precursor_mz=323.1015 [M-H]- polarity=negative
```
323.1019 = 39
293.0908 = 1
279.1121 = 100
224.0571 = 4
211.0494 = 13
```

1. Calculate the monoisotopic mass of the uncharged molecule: 324.1086
2. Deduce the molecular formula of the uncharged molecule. C16H15F3N2O2
3. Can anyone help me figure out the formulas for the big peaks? 279.1121 C15H14F3N2-, 224.0571 C11H7F3N2-, 211.0494 C10H6F3N2-
4. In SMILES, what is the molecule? CC1(C(=O)O)CCN(c2ccnc3cc(C(F)(F)F)ccc23)C1
5. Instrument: Bruker timsTOF Pro 2
6. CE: 20/40/60 eV combined
7. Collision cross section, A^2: 175.5
